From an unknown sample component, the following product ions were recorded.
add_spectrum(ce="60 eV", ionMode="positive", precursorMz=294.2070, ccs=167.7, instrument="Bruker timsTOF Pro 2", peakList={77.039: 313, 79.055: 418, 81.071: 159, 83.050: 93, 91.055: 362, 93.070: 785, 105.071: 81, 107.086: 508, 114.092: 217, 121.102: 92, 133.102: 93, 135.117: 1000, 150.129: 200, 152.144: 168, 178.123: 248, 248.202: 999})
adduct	[M+H]+
formula	C17H27NO3
smiles	CC(C)(CC(=O)O)CC(=O)N1CC2CC3CC(C2)CC1C3
